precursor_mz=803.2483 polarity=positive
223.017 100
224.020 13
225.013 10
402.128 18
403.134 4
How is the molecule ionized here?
[2M+H]+
Molecular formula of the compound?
C20H20FN3O3S
Elucidated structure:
CS(=O)(=O)c1nc(C(=O)N2CCCC2Cc2cccc(F)c2)c2ccccn12
MS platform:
Bruker timsTOF Pro 2
Collision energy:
60 eV
CCS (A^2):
254.1
